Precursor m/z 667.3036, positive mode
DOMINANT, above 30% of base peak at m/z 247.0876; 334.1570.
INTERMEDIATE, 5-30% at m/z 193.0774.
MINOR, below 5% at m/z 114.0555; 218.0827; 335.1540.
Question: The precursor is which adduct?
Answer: [2M+H]+
Question: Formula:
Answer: C20H19N3O2
Question: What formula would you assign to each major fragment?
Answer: 334.1570 C20H20N3O2+, 247.0876 C16H11N2O+
Question: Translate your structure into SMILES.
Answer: O=C(c1cccc(-n2nccc2-c2ccccc2)c1)N1CCOCC1
Question: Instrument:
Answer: Bruker timsTOF Pro 2
Question: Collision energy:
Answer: 60 eV
Question: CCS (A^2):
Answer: 249.9
